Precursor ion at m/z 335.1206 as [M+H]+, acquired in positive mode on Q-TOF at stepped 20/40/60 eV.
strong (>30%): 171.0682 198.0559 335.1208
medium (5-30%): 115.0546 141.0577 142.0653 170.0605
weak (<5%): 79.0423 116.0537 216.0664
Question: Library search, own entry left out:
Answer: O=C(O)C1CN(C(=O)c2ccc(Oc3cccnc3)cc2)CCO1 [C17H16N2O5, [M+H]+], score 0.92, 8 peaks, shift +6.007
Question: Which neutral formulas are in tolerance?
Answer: C10H16F2N8OS (-0.8 ppm), C17H16F2N2O3 (+1.3 ppm), C9H23N2O9P (-2.4 ppm), C22H19ClO (+2.6 ppm); 76 CHNOPSFCl formulas within 10 ppm
Question: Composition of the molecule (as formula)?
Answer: C17H16F2N2O3
Question: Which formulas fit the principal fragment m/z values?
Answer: 171.0682 C11H9NO+; 170.0605 C11H8NO+; 142.0653 C10H8N+; 141.0577 C10H7N+
Question: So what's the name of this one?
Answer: {4,4-difluoro-1-[4-(pyridin-3-yloxy)benzoyl]pyrrolidin-2-yl}methanol
Question: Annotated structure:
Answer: O=C(c1ccc(Oc2cccnc2)cc1)N1CC(F)(F)CC1CO
